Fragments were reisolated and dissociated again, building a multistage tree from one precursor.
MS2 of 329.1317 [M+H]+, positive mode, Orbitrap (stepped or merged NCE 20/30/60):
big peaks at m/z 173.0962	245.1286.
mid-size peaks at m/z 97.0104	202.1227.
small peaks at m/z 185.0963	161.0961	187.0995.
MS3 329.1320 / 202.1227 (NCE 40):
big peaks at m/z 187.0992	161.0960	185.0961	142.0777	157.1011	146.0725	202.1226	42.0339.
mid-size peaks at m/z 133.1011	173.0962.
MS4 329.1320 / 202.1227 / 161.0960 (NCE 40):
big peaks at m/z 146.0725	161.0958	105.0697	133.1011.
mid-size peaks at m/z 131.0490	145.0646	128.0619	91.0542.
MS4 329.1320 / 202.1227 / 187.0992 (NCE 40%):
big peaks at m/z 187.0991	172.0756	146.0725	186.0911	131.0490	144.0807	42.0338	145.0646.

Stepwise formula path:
C18H21N2O2S+, minus C5H5NOS gives C13H16NO+, minus C2H3N gives C11H13O+
C18H21N2O2S+, minus C5H5NOS gives C13H16NO+, minus CH3 gives C12H13NO+
- Proposed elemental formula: C18H20N2O2S
- Suggested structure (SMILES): Cc1cc2c(cc1C)C1CC(C)(O2)N(Cc2cccs2)C(=O)N1
